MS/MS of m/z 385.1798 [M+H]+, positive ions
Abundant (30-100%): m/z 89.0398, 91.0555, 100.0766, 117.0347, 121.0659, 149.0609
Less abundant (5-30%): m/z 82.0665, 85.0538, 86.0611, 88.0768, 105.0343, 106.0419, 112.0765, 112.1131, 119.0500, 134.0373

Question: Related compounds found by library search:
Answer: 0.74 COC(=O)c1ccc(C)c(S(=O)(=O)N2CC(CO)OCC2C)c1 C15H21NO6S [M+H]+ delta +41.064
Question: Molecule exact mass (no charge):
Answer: 384.1719
Question: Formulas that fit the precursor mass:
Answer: C18H28N2O5S (+1.6 ppm), C17H33ClO5S (-3.1 ppm), C24H21FN4 (-6.5 ppm), C18H25FN2O6 (+7.4 ppm), C21H22F2N4O (-9.5 ppm); 88 CHNOPSFCl formulas within 10 ppm
Question: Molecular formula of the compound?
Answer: C18H28N2O5S
Question: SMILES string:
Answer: COC(=O)c1ccc(C)c(S(=O)(=O)NCC2CN(CC(C)C)CCO2)c1
Question: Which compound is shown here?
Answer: methyl 4-methyl-3-({[4-(2-methylpropyl)morpholin-2-yl]methyl}sulfamoyl)benzoate
Question: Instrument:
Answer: Bruker timsTOF Pro 2
Question: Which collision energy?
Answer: 60 eV
Question: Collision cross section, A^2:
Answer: 184.6
